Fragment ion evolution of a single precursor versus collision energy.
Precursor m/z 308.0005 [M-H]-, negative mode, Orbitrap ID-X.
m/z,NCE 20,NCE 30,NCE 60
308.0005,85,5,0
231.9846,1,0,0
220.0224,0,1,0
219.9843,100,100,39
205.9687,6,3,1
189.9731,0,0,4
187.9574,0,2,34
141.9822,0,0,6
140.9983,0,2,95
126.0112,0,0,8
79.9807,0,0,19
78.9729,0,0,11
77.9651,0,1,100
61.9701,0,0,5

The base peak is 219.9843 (C7H7ClNO3S-) when the collision energy is low and 77.9651 (NO2S-) when it is high.
1. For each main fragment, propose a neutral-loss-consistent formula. 219.9843 C7H7ClNO3S-; 187.9574 C6H3ClNO2S-; 79.9807 H2NO2S-; 78.9729 HNO2S-; 77.9651 NO2S-
2. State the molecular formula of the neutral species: C10H12ClNO6S
3. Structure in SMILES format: c1c(Cl)ccc(S(=O)(=O)NCC(O)C(=O)O)c1OC
